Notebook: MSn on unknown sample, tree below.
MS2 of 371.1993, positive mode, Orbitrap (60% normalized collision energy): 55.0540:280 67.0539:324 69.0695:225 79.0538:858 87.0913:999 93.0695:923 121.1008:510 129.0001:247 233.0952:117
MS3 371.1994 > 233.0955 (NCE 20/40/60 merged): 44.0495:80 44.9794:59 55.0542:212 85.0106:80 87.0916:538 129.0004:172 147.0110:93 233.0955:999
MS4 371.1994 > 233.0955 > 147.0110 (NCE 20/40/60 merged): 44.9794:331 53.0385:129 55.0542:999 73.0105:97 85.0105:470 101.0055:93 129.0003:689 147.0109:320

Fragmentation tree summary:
C18H31N2O4S+ -(C9H14O)-> C9H17N2O3S+ -(C4H10N2)-> C5H7O3S+
Adduct	[M+H]+
Formula	C18H30N2O4S
Smiles	O=C(CCC1CCCCC1)N1CCN(C(=O)C2CCS(=O)(=O)C2)CC1
